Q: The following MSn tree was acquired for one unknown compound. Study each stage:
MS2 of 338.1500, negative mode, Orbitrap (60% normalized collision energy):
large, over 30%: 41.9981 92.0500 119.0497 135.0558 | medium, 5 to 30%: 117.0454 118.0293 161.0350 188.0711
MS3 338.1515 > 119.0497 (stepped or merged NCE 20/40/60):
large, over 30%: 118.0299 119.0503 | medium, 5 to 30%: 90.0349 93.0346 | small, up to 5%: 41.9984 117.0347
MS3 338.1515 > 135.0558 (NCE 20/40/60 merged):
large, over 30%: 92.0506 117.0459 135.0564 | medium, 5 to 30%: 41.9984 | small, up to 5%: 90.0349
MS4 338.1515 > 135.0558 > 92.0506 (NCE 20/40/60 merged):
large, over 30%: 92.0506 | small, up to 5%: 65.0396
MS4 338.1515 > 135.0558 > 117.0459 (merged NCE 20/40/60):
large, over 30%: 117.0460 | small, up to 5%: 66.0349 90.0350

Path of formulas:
C19H20N3O3- -(C11H13N3O2)-> C8H7O-
C19H20N3O3- -(C12H13NO2)-> C7H7N2O- -(CHNO)-> C6H6N-
C19H20N3O3- -(C12H13NO2)-> C7H7N2O- -(H2O)-> C7H5N2-
ADDUCT: [M-H]-
FORMULA: C19H21N3O3
SMILES: COc1ccc(C2CCN(C(=O)Nc3ccc(C(N)=O)cc3)C2)cc1
